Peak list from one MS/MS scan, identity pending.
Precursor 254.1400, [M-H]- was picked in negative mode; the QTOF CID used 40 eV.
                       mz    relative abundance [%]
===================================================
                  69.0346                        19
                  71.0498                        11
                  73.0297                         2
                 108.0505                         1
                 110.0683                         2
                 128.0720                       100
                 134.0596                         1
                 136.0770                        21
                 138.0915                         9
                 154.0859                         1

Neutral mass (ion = [M-H]-): 254.1400 + 1.0073 = 255.1473 Da.
For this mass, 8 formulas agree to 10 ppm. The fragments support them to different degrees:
C13H21NO4 +0.9 ppm, 98%
C11H23F2NOS +1.7 ppm, 18%
C14H17N5 -4.4 ppm, 36%
C7H22N5O3P +4.9 ppm, 99%
C11H18FN5O -8.9 ppm, 98%
Tie-break: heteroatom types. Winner C13H21NO4 (+0.9 ppm, RDBE 4); runner-up C7H22N5O3P needs more element kinds.
Proposed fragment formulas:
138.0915 C8H12NO-, loss of C5H8O3
136.0770 C8H10NO-, loss of C5H10O3
128.0720 C6H10NO2-, loss of C7H10O2
71.0498 C4H7O-, loss of C9H13NO3
69.0346 C4H5O-, loss of C9H15NO3
This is (2R)-1-[2-(cyclopropylmethoxy)propanoyl]piperidine-2-carboxylic acid (C13H21NO4): CC(OCC1CC1)C(=O)N1CCCCC1C(=O)O
